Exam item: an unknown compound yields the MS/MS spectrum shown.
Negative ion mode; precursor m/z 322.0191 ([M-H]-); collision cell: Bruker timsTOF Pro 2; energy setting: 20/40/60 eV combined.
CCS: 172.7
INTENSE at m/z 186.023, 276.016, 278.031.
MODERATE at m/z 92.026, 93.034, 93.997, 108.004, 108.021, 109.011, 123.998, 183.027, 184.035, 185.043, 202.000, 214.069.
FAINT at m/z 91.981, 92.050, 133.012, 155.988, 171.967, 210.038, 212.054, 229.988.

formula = C14H13NO4S2
smiles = CNS(=O)(=O)c1ccc(Sc2ccccc2C(=O)O)cc1
name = 2-{[4-(methylsulfamoyl)phenyl]sulfanyl}benzoic acid
